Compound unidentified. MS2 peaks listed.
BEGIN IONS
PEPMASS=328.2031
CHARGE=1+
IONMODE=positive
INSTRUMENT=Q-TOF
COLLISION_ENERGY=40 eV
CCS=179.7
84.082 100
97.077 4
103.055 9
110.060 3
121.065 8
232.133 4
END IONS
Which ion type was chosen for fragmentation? [M+H]+
Determine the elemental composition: C19H25N3O2
Assigned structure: c1(CC(O)C(=O)N2CCCC(n3ccnc3CC)C2)ccccc1
